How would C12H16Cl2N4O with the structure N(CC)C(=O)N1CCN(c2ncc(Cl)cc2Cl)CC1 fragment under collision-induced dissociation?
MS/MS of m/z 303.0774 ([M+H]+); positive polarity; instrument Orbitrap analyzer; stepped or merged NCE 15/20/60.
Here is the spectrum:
232.0403 | 100 C9H12Cl2N3+
188.9981 | 59 C7H7Cl2N2+
153.0214 | 9 C7H6ClN2+
161.9872 | 6
258.0195 | 5 C10H10Cl2N3O+
163.9665 | 5
186.9825 | 4 C7H5Cl2N2+
162.9824 | 4 C5H5Cl2N2+
154.0292 | 3
70.0287 | 3 C3H4NO+
216.0092 | 2 C8H8Cl2N3+
44.0495 | 2 C2H6N+
